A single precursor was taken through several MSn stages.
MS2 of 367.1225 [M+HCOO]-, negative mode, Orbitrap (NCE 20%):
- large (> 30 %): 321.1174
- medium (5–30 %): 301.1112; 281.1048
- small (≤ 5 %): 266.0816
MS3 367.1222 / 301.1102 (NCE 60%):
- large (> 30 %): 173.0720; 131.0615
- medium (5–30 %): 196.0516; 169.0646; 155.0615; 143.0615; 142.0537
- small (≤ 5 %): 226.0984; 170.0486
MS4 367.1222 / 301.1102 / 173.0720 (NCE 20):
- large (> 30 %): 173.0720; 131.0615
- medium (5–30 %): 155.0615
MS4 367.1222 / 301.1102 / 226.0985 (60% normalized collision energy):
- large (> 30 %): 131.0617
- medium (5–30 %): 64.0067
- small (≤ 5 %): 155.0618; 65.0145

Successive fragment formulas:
C16H17F2N4O4-, minus CH3FO2 gives C15H14FN4O2-, minus C5H5FN2O gives C10H9N2O-
C16H17F2N4O4-, minus CH3FO2 gives C15H14FN4O2-, minus C2H2FNO gives C13H12N3O-
1. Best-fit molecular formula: C15H16F2N4O2
2. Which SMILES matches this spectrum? CC(=O)Nc1cc(C(=O)Nc2cnn(C)c2C(F)F)ccc1C
